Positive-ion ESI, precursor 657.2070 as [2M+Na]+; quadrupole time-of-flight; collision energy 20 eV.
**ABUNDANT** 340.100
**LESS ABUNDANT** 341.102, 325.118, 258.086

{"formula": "C12H14F3N5O2"}
